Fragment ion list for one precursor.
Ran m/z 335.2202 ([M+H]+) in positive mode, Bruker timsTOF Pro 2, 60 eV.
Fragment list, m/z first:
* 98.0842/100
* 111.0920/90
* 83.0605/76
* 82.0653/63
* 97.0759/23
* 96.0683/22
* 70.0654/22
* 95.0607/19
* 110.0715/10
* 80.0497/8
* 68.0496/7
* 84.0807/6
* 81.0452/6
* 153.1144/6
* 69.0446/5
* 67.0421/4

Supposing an [M+H]+ ion, M works out to 335.2202 - 1.0073 = 334.2129 Da.
Note: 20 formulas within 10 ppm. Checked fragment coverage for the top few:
C13H27FN6O3 +0.2 ppm, 100%
C16H26N6O2 +3.6 ppm, 100%
C11H27ClN10 +6.1 ppm, 100%
C11H24F2N10 -7.3 ppm, 100%
C21H26N4 -8.4 ppm, 100%
Explained-intensity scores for C16H26N6O2 and C21H26N4 are indistinguishable; the molecular formula is C16H26N6O2 (+3.6 ppm, RDBE 7).
Formulas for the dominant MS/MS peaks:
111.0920 C6H11N2+, loss of C10H16N4O2
98.0842 C5H10N2+, loss of C11H17N4O2
97.0759 C5H9N2+, loss of C11H18N4O2
83.0605 C4H7N2+, loss of C12H20N4O2
82.0653 C5H8N+, loss of C11H19N5O2
Fragmentation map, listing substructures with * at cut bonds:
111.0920 *CN1CCN(C*)CC1
83.0605 *N1CCN(*)CC1
It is 1,4-bis[(5-propyl-1,2,4-oxadiazol-3-yl)methyl]piperazine, C16H26N6O2; SMILES string CCCc1nc(CN2CCN(Cc3noc(CCC)n3)CC2)no1.
